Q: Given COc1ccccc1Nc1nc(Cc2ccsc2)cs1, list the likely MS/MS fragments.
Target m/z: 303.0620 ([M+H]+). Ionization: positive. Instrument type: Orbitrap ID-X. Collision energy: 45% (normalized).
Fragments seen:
DOMINANT (> 30 %): m/z 97.0104,204.0352,219.0588
INTERMEDIATE (5–30 %): m/z 100.0213,107.0489,120.0443,137.0291,170.0092,186.0787,188.0403,255.0587,303.0623
